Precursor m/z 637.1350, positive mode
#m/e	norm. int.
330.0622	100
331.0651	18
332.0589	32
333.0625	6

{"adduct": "[2M+Na]+", "neutral_mass": "307.0724", "formula": "C14H14ClN3O3", "rdbe": "9", "instrument": "Bruker timsTOF Pro 2", "collision_energy": "20/40/60 eV combined", "ccs": "253.6"}
